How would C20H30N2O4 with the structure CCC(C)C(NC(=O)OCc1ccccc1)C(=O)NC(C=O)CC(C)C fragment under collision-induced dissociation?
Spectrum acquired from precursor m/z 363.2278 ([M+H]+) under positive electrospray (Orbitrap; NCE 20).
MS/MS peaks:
LARGE, >30%: 91.0542
MEDIUM, 5-30%: 86.0964	176.1435	206.1542	319.2382
SMALL, <5%: 116.1070
